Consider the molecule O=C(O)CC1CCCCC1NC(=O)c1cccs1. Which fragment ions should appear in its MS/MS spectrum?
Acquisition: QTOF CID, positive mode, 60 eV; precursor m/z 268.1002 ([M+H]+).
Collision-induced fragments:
Peak m/z	norm. int. %	label
79.0540	3	C6H7+
81.0697	7	C6H9+
82.9948	17	C4H3S+
110.9903	100	C5H3OS+
